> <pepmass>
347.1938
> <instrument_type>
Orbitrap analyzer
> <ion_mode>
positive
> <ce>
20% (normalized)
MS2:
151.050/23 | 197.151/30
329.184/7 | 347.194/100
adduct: [M+H]+
neutral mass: 346.1866
candidate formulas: C15H22N8O2 (-0.1 ppm), C11H27FN4O7 (+0.4 ppm), C17H25F3N2O2 (-0.8 ppm), C15H30N4OS2 (+1.2 ppm), C12H23FN8O3 (-3.4 ppm); 18 CHNOPSFCl formulas within 5 ppm
formula: C15H22N8O2
fragments: 329.184 C15H21N8O+; 197.151 C8H17N6+; 151.050 C7H7N2O2+
smiles: Cc1cc(=O)n(CC(=O)NCc2nc(N(C)C)nc(N(C)C)n2)cn1
